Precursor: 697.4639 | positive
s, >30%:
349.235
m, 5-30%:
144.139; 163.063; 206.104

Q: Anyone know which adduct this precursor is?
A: [2M+H]+
Q: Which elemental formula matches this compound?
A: C17H28N6O2
Q: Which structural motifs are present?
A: alcohol, secondary amine, urea, piperazine, pyrimidine
Q: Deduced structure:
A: O=C(Nc1cnc(N2CCNCC2)nc1)N1CCCC(CCO)CC1
Q: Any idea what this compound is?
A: 4-(2-hydroxyethyl)-N-[2-(piperazin-1-yl)pyrimidin-5-yl]azepane-1-carboxamide
Q: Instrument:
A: Bruker timsTOF Pro 2
Q: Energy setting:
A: 20/40/60 eV combined
Q: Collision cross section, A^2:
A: 257.6
